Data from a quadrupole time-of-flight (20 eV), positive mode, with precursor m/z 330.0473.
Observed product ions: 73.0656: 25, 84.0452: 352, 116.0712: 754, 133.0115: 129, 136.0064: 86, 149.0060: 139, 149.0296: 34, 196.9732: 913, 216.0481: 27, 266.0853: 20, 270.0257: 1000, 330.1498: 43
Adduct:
[M+H]+
Predicted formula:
C13H15NO5S2
Structure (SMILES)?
COC(=O)C(C)(CO)NS(=O)(=O)c1csc2ccccc12
